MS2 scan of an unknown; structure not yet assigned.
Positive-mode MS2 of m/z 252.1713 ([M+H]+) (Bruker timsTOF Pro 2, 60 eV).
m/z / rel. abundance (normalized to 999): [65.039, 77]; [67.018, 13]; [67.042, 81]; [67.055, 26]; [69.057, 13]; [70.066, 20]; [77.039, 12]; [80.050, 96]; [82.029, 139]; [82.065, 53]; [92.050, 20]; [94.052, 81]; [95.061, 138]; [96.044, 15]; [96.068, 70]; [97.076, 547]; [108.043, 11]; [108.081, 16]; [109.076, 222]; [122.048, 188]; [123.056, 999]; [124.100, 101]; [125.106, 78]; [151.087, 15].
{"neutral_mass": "251.1634", "precursor_ion": "C13H22N3O2+", "fragments": "123.056 C6H7N2O+, 122.048 C6H6N2O+, 109.076 C6H9N2+, 97.076 C5H9N2+, 82.029 C4H4NO+", "formula": "C13H21N3O2", "smiles": "CCn1nc(C)c(C(=O)NCC2CCCO2)c1C"}
